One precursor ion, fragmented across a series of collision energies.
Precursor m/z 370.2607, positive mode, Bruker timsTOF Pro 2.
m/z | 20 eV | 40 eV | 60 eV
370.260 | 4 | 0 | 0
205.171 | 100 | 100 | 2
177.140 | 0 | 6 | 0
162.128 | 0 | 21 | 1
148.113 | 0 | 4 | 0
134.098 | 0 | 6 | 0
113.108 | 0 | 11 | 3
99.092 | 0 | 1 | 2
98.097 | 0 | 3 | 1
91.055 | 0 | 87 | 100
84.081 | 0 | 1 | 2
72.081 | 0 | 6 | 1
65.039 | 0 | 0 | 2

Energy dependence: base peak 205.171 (C13H21N2+) at low CE -> 91.055 (C7H7+) at high CE.
{"adduct": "[M+H]+", "fragments": "205.171 C13H21N2+, 162.128 C11H16N+, 113.108 C6H13N2+, 91.055 C7H7+", "formula": "C21H31N5O", "smiles": "CC(C)Cn1cc(NC(=O)N2CCCN(Cc3ccccc3)CC2C)cn1"}
